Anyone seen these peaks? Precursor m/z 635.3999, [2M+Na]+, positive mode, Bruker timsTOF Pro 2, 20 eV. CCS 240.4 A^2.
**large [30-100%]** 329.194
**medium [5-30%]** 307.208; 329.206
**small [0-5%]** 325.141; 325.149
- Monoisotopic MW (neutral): 306.2056
- Composition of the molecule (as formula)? C16H26N4O2
- What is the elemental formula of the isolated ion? C32H52N8NaO4+
- Fragment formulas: 329.194 C16H26N4NaO2+
